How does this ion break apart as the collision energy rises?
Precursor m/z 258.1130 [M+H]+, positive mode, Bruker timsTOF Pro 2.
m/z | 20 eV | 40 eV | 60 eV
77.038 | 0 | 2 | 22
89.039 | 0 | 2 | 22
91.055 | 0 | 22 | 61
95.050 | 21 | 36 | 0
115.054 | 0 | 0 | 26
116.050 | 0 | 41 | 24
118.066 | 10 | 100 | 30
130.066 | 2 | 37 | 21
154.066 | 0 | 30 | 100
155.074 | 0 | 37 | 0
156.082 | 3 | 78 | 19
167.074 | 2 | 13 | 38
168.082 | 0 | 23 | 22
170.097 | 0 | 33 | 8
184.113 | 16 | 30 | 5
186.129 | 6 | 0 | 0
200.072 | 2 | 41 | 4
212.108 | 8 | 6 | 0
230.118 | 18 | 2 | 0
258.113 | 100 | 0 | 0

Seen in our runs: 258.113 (C15H16NO3+) tops the low-energy scan, 154.066 (C11H8N+) tops the high-energy scan.
Question: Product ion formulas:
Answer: 230.118 C14H16NO2+, 200.072 C12H10NO2+, 184.113 C13H14N+, 170.097 C12H12N+, 168.082 C12H10N+, 167.074 C12H9N+, 156.082 C11H10N+, 155.074 C11H9N+
Question: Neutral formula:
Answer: C15H15NO3
Question: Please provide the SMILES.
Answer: O=C(O)C1CN(C(=O)C2CC23CC3)c2ccccc21
